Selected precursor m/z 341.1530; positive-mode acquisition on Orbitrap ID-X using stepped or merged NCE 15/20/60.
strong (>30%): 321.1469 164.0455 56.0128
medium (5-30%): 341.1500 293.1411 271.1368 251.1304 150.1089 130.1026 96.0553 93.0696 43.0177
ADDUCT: [M+H]+
FORMULA: C14H18F2N6O2
SMILES: Cc1nc(Cn2cc(C(=O)NCC3CCC(F)(F)CC3)nn2)no1
